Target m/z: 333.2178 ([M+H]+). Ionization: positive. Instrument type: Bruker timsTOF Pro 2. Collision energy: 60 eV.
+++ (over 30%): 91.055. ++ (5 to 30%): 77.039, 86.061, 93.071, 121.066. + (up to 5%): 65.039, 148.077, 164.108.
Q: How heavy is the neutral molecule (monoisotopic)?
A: 332.2100
Q: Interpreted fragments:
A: 121.066 C8H9O+, 93.071 C7H9+, 91.055 C7H7+, 86.061 C4H8NO+, 77.039 C6H5+
Q: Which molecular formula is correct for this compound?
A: C19H28N2O3
Q: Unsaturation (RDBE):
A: 7
Q: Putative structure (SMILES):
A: C1CC2(C1)CN(Cc1ccccc1OCC(=O)N(C)C)CC(C)O2
